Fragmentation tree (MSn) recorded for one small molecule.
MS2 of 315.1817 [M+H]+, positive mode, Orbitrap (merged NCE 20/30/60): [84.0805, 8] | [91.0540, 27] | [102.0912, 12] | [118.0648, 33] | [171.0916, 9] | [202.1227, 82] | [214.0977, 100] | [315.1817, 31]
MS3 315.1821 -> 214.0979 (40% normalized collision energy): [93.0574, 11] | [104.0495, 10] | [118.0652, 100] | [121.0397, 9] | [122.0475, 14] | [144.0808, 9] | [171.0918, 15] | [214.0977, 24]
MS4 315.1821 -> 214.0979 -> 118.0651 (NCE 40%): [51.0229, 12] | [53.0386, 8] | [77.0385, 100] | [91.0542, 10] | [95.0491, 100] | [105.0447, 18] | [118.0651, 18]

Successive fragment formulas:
C17H23N4O2+ -(C5H11NO)-> C12H12N3O+
Elemental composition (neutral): C17H22N4O2. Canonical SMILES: Cc1nn(-c2ccccc2)c(C)c1NC(=O)NCC1CCCO1.
